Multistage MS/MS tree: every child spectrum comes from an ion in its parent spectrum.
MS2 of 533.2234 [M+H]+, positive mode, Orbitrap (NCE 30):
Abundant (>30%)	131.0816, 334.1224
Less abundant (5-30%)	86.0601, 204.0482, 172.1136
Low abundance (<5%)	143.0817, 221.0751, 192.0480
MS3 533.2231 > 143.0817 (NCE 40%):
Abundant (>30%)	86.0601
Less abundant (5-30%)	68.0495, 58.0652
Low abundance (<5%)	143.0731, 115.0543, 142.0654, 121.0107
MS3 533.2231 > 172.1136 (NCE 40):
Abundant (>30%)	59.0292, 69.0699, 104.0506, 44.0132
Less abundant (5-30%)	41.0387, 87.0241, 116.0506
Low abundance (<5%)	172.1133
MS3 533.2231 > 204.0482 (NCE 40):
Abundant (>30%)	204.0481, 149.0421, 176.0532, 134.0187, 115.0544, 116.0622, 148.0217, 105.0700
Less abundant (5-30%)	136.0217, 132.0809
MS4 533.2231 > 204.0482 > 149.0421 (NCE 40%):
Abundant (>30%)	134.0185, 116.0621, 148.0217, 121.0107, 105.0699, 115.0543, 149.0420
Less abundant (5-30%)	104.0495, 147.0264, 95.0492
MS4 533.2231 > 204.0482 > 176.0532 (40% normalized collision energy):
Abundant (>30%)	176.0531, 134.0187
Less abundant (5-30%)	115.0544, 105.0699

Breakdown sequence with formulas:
C26H34FN4O5S+ -(C20H23FN2O3S)-> C6H11N2O2+
C26H34FN4O5S+ -(C17H19N3O4S)-> C9H15FNO+
C26H34FN4O5S+ -(C15H24FN3O4)-> C11H10NOS+ -(C2HNO)-> C9H9S+
C26H34FN4O5S+ -(C15H24FN3O4)-> C11H10NOS+ -(CO)-> C10H10NS+
Q: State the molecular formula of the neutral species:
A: C26H33FN4O5S
Q: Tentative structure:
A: C(NC(=O)C1(F)CC1)(C(=O)N1CC(O)CC1C(=O)NCc1ccc(-c2scnc2C)cc1O)C(C)(C)C
